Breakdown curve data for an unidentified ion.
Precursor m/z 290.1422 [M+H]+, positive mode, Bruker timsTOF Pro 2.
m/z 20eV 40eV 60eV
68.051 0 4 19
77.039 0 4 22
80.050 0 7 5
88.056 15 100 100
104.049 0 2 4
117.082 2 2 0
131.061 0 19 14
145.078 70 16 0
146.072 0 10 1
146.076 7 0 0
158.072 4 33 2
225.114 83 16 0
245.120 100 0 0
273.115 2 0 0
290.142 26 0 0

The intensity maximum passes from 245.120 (C13H14FN4+) at low energy to 88.056 (C4H7FN+) at high energy.
Fragments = 245.120 C13H14FN4+, 145.078 C6H10FN2O+, 131.061 C5H8FN2O+, 88.056 C4H7FN+, 68.051 C4H6N+
Formula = C14H16FN5O
Smiles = NC(=O)C1CC(F)CN1Cc1nncn1-c1ccccc1
Name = (2S,4R)-4-fluoro-1-[(4-phenyl-4H-1,2,4-triazol-3-yl)methyl]pyrrolidine-2-carboxamide
